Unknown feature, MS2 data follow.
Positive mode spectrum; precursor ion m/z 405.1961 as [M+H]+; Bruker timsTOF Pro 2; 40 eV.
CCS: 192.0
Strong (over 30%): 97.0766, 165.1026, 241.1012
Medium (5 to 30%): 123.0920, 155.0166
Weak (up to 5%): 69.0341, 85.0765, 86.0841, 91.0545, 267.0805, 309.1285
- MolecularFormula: C20H28N4O3S
- Annotation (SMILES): Cc1ccc(S(=O)(=O)N2CCN(C(=O)CC(C)n3nc(C)cc3C)CC2)cc1
